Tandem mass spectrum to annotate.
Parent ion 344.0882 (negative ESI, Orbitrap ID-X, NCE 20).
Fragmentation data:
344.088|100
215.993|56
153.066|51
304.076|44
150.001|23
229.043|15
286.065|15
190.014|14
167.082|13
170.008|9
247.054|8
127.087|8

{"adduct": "[M-H]-", "formula": "C14H17F2N3O3S", "smiles": "C1CCC(C(=O)NC)N1C(=O)CNC(=O)c1ccsc1C(F)F"}
